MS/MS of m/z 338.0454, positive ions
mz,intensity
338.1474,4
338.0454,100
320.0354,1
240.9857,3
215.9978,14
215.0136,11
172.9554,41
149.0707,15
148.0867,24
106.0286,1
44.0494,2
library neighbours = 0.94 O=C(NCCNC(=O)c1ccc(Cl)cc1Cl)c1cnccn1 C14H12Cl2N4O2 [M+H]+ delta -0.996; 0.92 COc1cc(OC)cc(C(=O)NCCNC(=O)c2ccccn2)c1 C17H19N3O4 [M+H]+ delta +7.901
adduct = [M+H]+
neutral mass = 337.0385
formula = C15H13Cl2N3O2
rdbe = 10
groups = amide; benzene ring; pyridine; aryl chloride
smiles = O=C(NCCNC(=O)c1ccc(Cl)c(Cl)c1)c1ccncc1
instrument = Orbitrap ID-X
collision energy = NCE 20%
